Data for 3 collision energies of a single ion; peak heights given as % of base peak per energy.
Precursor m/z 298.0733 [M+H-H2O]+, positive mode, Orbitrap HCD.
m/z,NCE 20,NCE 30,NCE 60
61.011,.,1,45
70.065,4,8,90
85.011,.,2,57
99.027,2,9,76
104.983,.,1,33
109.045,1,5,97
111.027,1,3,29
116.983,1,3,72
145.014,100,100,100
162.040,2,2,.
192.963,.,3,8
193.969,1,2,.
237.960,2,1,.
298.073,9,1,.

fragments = 145.014 C6H9S2+, 116.983 C4H5S2+, 111.027 C6H7S+, 109.045 C7H6F+, 104.983 C3H5S2+, 99.027 C5H7S+, 85.011 C4H5S+, 70.065 C4H8N+
formula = C14H18FNO2S2
smiles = C1(O)(CNC(=O)Cc2ccc(F)cc2)CSCCSC1
